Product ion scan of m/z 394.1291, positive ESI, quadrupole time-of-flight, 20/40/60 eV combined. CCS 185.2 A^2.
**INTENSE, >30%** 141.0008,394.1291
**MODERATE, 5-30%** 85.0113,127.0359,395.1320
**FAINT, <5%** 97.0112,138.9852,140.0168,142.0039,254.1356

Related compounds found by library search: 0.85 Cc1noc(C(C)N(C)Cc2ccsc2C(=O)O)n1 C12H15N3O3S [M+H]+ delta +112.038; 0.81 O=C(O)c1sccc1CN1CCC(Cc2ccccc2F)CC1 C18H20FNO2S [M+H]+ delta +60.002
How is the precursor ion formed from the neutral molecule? [M+H]+
Formula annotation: C20H21F2NO3S
What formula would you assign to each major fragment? 254.1356 C14H18F2NO+; 141.0008 C6H5O2S+; 140.0168 C6H6NOS+; 127.0359 C7H5F2+; 97.0112 C5H5S+
Structure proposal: O=C(O)c1sccc1CN1C2CCC1CC(O)(Cc1ccc(F)cc1F)C2
